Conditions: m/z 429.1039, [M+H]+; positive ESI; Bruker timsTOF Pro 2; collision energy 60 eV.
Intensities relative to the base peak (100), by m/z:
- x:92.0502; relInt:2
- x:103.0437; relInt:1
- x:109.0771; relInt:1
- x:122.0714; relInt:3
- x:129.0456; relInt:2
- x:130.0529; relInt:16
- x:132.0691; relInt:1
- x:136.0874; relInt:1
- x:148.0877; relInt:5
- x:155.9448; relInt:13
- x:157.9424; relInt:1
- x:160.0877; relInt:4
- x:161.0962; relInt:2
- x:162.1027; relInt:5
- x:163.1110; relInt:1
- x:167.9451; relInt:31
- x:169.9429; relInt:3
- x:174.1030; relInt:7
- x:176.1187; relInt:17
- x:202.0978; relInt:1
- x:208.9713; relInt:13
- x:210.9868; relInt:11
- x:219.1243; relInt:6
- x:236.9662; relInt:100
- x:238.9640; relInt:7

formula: C19H21BrN6O
smiles: Cc1nc2ccc(Br)cn2c1C(=O)N1CCCC(c2n[nH]c(C3CC3)n2)C1
